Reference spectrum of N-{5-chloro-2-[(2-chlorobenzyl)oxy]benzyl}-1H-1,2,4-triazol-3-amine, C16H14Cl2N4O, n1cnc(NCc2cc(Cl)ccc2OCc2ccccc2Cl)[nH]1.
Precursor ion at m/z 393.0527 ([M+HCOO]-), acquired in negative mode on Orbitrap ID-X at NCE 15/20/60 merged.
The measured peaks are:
> 44.998;10.1
> 82.028;11.6 [C2H2N4-]
> 95.036;6.3 [C3H3N4-]
> 118.029;8.2
> 186.054;21.7
> 205.028;61.5
> 207.043;21.2
> 347.046;100.0 [C16H13Cl2N4O-]
